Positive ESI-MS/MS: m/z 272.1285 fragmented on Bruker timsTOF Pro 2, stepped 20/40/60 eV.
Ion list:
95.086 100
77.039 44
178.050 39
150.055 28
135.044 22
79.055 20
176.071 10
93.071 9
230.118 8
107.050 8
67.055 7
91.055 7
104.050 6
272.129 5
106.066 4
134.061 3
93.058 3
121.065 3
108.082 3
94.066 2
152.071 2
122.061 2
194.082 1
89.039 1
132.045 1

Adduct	[M+H-CH3OH]+
Formula	C17H21NO4
Smiles	COCc1cc(NC(=O)CC2=CCCCC2)cc(C(=O)O)c1
